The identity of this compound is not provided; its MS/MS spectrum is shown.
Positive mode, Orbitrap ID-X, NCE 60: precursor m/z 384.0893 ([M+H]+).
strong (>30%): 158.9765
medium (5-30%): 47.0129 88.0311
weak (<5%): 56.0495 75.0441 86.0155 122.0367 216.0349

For [M+H]+ the neutral molecule weighs 384.0893 - 1.0073 = 383.0820.
Taking C15H24Cl2NO4P from the 82 candidates at 5 ppm (+0.1 ppm error, RDBE 4).
Formulas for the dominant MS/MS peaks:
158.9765 C7H5Cl2+, loss of C8H20NO4P
88.0311 C3H7NP+, loss of C12H18Cl2O4
Substructure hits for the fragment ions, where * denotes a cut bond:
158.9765 *Cc1ccc(Cl)c(Cl)c1
In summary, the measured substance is CCOC(OCC)P(=O)(O)CCCNCc1ccc(Cl)c(Cl)c1, of composition C15H24Cl2NO4P.
Chemical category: Halobenzenes
